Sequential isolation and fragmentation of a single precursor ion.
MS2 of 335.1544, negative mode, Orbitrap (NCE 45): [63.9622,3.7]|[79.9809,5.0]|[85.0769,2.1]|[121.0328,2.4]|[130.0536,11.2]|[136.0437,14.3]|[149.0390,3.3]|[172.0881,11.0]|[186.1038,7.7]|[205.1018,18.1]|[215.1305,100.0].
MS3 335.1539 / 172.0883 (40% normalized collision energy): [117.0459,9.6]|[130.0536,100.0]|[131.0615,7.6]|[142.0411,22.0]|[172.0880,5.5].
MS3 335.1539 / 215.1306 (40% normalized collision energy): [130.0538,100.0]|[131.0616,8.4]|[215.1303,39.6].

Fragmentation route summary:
C16H23N4O2S-, minus C6H13NO2S gives C10H10N3-
C16H23N4O2S-, minus C4H8O2S gives C12H15N4-
adduct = [M-H]-
formula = C16H24N4O2S
smiles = CCCCS(=O)(=O)N1CCN(Cc2nc3ccccc3[nH]2)CC1
